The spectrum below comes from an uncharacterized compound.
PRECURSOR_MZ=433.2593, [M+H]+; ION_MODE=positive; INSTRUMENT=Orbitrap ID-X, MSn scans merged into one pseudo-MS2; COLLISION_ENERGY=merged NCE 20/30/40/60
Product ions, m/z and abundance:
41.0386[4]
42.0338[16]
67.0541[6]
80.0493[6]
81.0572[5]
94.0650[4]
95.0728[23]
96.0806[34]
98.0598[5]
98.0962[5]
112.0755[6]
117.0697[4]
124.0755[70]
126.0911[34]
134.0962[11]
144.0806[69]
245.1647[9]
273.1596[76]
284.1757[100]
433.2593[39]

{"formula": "C26H32N4O2", "smiles": "Cc1cc(C)cc(NC(=O)CN2CCC(C(=O)NCCc3c[nH]c4ccccc34)CC2)c1"}
